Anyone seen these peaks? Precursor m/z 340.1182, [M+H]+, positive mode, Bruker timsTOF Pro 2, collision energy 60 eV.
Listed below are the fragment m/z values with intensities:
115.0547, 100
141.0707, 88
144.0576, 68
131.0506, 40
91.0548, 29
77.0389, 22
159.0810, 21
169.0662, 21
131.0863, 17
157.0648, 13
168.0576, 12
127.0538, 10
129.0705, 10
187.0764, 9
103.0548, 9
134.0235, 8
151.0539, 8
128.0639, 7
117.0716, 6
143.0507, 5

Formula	C19H17NO5
Smiles	O=C(O)c1cc(NC(=O)C2CC23CCOc2ccccc23)ccc1O
Name	5-({2,3-dihydrospiro[1-benzopyran-4,1'-cyclopropan]-3'-yl}amido)-2-hydroxybenzoic acid
